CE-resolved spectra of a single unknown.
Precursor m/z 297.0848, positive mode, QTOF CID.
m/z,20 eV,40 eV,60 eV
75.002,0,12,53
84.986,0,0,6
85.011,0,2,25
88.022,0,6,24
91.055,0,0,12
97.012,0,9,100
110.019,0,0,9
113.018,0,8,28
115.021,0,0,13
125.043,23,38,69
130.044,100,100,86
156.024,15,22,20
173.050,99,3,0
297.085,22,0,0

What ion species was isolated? [M+H]+
Best-fit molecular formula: C12H16N4OS2
What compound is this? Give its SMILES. CCc1nnc(NC(=O)NC(C)(C)c2cccs2)s1
